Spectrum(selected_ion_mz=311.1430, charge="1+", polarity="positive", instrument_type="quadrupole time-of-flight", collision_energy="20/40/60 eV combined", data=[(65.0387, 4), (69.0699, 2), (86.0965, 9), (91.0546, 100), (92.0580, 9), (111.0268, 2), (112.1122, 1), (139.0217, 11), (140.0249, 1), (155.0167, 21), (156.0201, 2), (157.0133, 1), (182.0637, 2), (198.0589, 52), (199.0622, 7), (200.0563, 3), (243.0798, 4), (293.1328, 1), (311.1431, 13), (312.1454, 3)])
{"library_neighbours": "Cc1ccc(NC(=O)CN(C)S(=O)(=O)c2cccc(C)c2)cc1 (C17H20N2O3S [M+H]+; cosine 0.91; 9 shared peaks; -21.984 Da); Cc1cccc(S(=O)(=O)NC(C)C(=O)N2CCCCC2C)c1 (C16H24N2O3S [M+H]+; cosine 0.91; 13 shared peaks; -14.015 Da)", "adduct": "[M+H]+", "neutral_mass": "310.1351", "candidate_formulas": "C23H18O (-0.1 ppm), C15H22N2O3S (+2.0 ppm), C9H23N6O2PS (+5.3 ppm); 37 CHNOPSFCl formulas within 10 ppm", "formula": "C15H22N2O3S", "fragments": "198.0589 C9H12NO2S+; 155.0167 C7H7O2S+; 91.0546 C7H7+", "smiles": "Cc1cccc(S(=O)(=O)NC(C)C(=O)NC2CCCC2)c1"}
